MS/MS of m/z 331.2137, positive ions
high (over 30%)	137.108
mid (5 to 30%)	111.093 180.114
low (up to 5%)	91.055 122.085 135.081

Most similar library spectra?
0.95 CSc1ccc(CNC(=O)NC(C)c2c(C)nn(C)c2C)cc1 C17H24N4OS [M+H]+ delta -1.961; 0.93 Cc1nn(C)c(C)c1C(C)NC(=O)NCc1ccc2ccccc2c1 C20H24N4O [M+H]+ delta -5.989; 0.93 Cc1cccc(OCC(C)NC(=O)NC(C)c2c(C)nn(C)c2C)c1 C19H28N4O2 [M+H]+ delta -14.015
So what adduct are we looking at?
[M+H]+
Formula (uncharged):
C18H26N4O2
Annotate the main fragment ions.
180.114 C9H14N3O+, 137.108 C8H13N2+, 111.093 C6H11N2+
Rings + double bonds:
8
In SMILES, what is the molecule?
CCOc1ccccc1CNC(=O)NC(C)c1c(C)nn(C)c1C
Putative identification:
1-[(2-ethoxyphenyl)methyl]-3-[1-(1,3,5-trimethyl-1H-pyrazol-4-yl)ethyl]urea
MS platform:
Bruker timsTOF Pro 2
Which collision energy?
40 eV
CCS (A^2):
180.5
